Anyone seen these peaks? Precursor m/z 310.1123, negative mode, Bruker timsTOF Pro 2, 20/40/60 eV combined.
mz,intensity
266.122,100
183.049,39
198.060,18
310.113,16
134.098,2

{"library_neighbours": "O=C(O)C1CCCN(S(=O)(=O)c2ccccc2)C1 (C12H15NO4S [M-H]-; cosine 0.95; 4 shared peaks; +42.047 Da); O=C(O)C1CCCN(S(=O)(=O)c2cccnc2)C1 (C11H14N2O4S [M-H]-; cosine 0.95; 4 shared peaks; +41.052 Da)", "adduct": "[M-H]-", "formula": "C15H21NO4S", "fragments": "266.122 C14H20NO2S-; 198.060 C9H12NO2S-; 183.049 C9H11O2S-", "neutral_losses": "CO2 (carbon dioxide) to 266.122", "smiles": "C1C(C(=O)O)CCCN1S(=O)(=O)c1ccc(C(C)C)cc1"}
